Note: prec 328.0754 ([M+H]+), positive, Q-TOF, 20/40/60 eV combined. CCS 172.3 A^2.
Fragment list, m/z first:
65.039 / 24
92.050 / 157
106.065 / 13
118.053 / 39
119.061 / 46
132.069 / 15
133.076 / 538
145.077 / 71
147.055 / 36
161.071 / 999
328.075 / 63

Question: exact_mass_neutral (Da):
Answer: 327.0678
Question: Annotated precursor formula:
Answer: C16H14N3O3S+
Question: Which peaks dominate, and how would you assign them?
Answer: 161.071 C9H9N2O+; 147.055 C8H7N2O+; 145.077 C9H9N2+; 133.076 C8H9N2+; 119.061 C7H7N2+; 118.053 C7H6N2+; 92.050 C6H6N+
Question: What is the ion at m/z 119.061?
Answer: C7H7N2+
Question: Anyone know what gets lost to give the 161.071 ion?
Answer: C7H5NO2S
Question: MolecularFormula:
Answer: C16H13N3O3S
Question: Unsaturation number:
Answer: 12
Question: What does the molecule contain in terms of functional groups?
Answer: lactam, aniline nitrogen, nitrile, sulfonamide, benzene ring
Question: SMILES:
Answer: CN1C(=O)CN(S(=O)(=O)c2cccc(C#N)c2)c2ccccc21
